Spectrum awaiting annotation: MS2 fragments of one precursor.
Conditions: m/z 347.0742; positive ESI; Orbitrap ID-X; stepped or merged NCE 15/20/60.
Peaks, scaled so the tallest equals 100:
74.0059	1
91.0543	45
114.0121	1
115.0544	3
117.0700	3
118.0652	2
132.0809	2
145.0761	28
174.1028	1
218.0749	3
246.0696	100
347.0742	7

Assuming [M+H]+, what neutral mass results? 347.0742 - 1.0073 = 346.0669 Da.
Filtering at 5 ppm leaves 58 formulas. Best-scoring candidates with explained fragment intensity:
C14H14N6OS2 -0.4 ppm, 100%
C8H13F3N6O4S -0.5 ppm, 100%
C13H16ClFN4O2S +0.8 ppm, 100%
C12H16FN4O3PS +1.3 ppm, 100%
C11H12F2N6O3S +2.8 ppm, 100%
Parsimony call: C14H14N6OS2 (-0.4 ppm, RDBE 11) beats C8H13F3N6O4S, which covers the fragments equally but needs more heteroatom kinds.
Fragments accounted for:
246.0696 C12H12N3OS+, loss of C2H3N3S
91.0543 C7H7+, loss of C7H8N6OS2; benzyl/tropylium
Which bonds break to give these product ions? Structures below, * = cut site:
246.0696 *C(=O)CSc1nnc(Cc2ccccc2)n1C
91.0543 *Cc1ccccc1
These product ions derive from Cn1c(Cc2ccccc2)nnc1SCC(=O)Nc1nncs1, molecular formula C14H14N6OS2.
